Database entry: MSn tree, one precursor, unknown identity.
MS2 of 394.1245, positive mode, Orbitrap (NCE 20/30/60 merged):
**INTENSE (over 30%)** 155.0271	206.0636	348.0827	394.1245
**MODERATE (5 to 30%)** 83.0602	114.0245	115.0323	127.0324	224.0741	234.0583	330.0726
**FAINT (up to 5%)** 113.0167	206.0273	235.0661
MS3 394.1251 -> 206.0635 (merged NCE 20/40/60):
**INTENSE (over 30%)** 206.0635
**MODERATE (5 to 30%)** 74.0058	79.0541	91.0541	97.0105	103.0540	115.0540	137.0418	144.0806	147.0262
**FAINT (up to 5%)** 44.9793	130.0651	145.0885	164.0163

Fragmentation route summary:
C18H24N3O3S2+ -(C7H12N2O2S)-> C11H12NOS+
- PRECURSOR_TYPE: [M+H]+
- Molecular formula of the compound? C18H23N3O3S2
- Elucidated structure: CCOC(=O)c1c(NC(=O)CSc2nccn2C)sc2c1CCCCC2
